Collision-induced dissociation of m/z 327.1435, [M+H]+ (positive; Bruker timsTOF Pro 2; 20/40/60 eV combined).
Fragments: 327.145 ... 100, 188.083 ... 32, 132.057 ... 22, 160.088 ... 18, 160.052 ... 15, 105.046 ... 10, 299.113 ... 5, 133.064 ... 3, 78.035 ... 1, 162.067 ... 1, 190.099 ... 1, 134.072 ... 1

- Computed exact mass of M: 326.1354
- Assign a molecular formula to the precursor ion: C15H18F3N4O+
- Assign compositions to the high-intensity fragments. 299.113 C13H14F3N4O+; 188.083 C10H10N3O+; 160.052 C8H6N3O+
- Determine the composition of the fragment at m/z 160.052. C8H6N3O+
- Write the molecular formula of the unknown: C15H17F3N4O
- Structure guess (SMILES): CCn1ncc2cc(C(=O)NCC3(C(F)(F)F)CC3)c(C)nc21
